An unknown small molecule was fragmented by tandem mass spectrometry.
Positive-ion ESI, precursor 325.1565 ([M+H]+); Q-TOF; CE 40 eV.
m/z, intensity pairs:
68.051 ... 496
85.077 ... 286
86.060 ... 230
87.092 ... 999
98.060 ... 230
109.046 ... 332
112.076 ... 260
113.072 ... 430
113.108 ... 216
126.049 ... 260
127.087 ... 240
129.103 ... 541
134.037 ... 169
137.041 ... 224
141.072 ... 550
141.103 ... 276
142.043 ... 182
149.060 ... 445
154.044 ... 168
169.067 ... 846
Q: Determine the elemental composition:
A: C16H21FN2O4
Q: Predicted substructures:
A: amide; methoxy; benzene ring; piperazine; aryl fluoride
Q: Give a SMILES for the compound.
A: COc1ccc(OC(C)C(=O)N2CCN(C(C)=O)CC2)cc1F
